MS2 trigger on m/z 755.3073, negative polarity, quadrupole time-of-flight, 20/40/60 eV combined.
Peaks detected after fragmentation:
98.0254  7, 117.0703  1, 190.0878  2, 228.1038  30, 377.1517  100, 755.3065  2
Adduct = [2M-H]-
Neutral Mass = 378.1580
Formula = C22H22N2O4
Fragments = 377.1517 C22H21N2O4-, 228.1038 C14H14NO2-, 98.0254 C4H4NO2-
Smiles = O=C(O)C1CN(C(=O)C2CC(=O)N(c3ccccc3)C2)CC1c1ccccc1
